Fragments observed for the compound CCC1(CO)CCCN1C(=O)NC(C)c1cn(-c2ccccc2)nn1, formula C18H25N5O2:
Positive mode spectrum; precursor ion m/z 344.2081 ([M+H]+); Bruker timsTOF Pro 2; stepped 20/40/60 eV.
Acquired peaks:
mass         INTENSITY
-------------------------
77.039       11
95.086       8
104.050      22
112.113      9
113.097      10
130.124      63
143.074      16
144.082      100
156.103      14
189.115      13
215.094      15
344.209      18
CCS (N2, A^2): 185.9
